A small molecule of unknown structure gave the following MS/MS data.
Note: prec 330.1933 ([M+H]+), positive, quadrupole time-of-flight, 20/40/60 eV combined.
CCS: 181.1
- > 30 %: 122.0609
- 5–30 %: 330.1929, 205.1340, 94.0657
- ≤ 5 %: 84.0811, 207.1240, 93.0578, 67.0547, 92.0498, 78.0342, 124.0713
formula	C17H23N5O2
smiles	CNC(=O)c1ccn(C2CCCN(Cc3ccc(OC)nc3)C2)n1
